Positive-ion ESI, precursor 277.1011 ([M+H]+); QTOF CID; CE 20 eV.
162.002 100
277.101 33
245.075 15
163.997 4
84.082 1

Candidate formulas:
C14H16N2O2S (+2.1 ppm), C8H18F2N2O4S (-6.2 ppm), C9H16F4N2OS (+6.8 ppm), C15H17O3P (+8.3 ppm); 35 CHNOPSFCl formulas within 10 ppm
Elemental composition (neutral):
C14H16N2O2S
Peak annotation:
245.075 C13H13N2OS+; 162.002 C8H4NOS+
Predicted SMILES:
COC1CCN(C(=O)c2ccc3ncsc3c2)CC1
What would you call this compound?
6-(4-methoxypiperidine-1-carbonyl)-1,3-benzothiazole
